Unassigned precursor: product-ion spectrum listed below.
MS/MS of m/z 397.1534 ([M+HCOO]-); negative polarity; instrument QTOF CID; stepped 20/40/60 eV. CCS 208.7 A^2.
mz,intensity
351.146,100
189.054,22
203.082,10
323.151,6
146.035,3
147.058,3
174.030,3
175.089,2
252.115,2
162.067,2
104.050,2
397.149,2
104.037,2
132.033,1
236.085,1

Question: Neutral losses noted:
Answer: CH2O2 (formic acid from the adduct) to 351.146
Question: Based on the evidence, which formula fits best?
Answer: C19H20N4O3
Question: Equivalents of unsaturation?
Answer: 12
Question: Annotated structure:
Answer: CCNC(=O)c1cccc(CNC(=O)c2cn(C)nc2-c2ccoc2)c1
